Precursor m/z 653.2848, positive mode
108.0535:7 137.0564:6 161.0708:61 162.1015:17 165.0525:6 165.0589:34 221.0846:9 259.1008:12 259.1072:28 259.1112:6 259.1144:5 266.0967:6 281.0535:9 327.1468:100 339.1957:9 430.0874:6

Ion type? [2M+H]+. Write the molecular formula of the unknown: C17H18N4O3. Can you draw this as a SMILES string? COc1ccccc1-c1noc(C2OCCC2Cn2ccnc2)n1. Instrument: Bruker timsTOF Pro 2. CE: stepped 20/40/60 eV.
